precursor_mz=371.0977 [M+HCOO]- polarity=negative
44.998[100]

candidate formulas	C14H13F3N4O2 (+1.3 ppm), C12H18F3N2O3P (-3.7 ppm), C11H20ClFN4O2S (+4.7 ppm); 32 CHNOPSFCl formulas within 5 ppm
formula	C14H13F3N4O2
rdbe	9
smiles	Cc1nnc2n1CCN(C(=O)c1ccc(OC(F)(F)F)cc1)C2
name	3-METHYL-7-[4-(TRIFLUOROMETHOXY)BENZOYL]-5H,6H,7H,8H-[1,2,4]TRIAZOLO[4,3-A]PYRAZINE
instrument	Orbitrap ID-X
collision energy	NCE 20%
